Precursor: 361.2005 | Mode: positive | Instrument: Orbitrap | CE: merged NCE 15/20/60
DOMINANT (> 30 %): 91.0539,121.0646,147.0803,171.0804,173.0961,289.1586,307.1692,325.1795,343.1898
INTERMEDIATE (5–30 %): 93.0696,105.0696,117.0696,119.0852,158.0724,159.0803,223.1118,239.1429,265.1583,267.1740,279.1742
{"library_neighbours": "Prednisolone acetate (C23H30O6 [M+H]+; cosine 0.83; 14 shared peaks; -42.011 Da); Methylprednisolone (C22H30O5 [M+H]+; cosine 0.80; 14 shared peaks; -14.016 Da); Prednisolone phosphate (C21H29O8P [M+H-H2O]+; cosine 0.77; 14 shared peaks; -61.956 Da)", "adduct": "[M+H]+", "formula": "C21H28O5", "precursor_ion": "C21H29O5+", "rdbe": "8", "smiles": "CC12C=CC(=O)C=C1CCC1C2C(O)CC2(C)C1CCC2(O)C(=O)CO", "name": "prednisolone"}
